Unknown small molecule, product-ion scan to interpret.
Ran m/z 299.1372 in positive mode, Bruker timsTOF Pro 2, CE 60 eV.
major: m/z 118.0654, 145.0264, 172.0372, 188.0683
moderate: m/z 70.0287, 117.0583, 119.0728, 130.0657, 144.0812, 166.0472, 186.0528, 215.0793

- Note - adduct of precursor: [M+H-H2O]+
- What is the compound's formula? C15H19F3N2O2
- SMILES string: c1cc(C(F)(F)F)ccc1N1CCN(C(=O)CCCO)CC1
